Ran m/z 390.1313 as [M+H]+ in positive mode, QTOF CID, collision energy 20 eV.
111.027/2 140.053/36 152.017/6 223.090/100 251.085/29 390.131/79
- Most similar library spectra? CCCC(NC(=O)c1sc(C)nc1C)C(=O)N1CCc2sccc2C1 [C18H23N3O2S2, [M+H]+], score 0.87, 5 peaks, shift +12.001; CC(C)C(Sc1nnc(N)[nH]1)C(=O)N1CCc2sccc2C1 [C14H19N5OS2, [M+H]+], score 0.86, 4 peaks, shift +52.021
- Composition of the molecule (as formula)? C19H23N3O2S2
- Fragment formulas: 251.085 C12H15N2O2S+; 223.090 C11H15N2OS+; 152.017 C7H6NOS+; 140.053 C7H10NS+
- What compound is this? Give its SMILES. CCCC(NC(=O)c1scnc1C1CC1)C(=O)N1CCc2sccc2C1
